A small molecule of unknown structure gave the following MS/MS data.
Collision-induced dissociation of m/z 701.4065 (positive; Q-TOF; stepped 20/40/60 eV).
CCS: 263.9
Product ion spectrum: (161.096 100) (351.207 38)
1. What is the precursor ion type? [2M+H]+
2. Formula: C22H26N2O2
3. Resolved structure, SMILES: CC1(C)Cc2cc(CNCc3cccc(N4CCCC4=O)c3)ccc2O1
